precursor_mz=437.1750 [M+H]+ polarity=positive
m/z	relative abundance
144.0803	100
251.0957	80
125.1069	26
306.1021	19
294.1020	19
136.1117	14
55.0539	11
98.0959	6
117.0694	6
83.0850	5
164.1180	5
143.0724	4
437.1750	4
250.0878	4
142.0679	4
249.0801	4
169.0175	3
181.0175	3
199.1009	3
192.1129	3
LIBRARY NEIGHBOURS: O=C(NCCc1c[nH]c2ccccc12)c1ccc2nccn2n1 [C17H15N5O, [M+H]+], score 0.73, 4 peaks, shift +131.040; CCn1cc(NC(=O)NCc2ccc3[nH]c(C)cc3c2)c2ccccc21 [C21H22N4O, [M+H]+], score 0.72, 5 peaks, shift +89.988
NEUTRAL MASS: 436.1681
FORMULA: C22H24N6O2S
SMILES: CC1CCCN(c2nn3c(C(=O)NCCc4c[nH]c5ccccc45)cc(=O)nc3s2)C1
INSTRUMENT: Orbitrap ID-X
COLLISION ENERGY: NCE 60%
